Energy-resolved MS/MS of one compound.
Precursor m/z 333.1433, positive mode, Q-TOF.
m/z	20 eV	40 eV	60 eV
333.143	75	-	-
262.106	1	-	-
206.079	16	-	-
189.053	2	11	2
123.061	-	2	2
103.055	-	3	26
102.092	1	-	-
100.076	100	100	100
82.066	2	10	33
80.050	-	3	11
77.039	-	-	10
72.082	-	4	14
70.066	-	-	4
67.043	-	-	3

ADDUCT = [M+H]+
FRAGMENTS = 206.079 C9H11F3NO+; 189.053 C9H8F3O+; 103.055 C8H7+; 100.076 C5H10NO+; 82.066 C5H8N+; 72.082 C4H10N+
FORMULA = C15H19F3N2O3
SMILES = O=C(NCCc1ccccc1OC(F)(F)F)C1NCCOC1C
